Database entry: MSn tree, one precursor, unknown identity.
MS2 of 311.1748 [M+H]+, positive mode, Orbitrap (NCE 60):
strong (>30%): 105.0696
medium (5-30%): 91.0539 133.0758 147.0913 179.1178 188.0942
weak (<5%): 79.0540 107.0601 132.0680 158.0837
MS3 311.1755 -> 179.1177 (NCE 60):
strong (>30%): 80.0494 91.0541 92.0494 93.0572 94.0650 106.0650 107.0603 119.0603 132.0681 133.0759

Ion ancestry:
C19H23N2O2+ -(C9H8O)-> C10H15N2O+
Formula: C19H22N2O2
Smiles: c1(CCC(=O)Nc2ccccc2N2CCOCC2)ccccc1
